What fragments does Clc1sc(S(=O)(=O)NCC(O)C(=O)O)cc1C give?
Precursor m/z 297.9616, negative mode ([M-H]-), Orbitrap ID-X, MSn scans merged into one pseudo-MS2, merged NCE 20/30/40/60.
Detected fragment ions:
Abundant (30-100%): 209.945 [C5H5ClNO2S2-]	77.965 [NO2S-]. Less abundant (5-30%): 297.961 [C8H9ClNO5S2-]	173.969 [C5H4NO2S2-]	130.973 [C5H4ClS-]	57.976 [CNS-]. Low abundance (0-5%): 110.007	108.999.
